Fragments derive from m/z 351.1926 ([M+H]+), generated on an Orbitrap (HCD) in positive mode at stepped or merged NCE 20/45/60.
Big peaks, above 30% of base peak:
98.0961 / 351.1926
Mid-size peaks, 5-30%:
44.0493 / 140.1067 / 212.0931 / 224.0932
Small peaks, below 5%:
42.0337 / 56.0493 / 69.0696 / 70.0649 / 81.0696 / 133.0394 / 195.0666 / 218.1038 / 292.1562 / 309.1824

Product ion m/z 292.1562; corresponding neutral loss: C2H5NO. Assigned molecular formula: C19H22N6O. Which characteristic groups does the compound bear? amide; benzene ring; piperidine; imidazole; pyrimidine. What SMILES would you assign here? CC(=O)N1CCC(CNc2ncnc3c2ncn3-c2ccccc2)CC1.
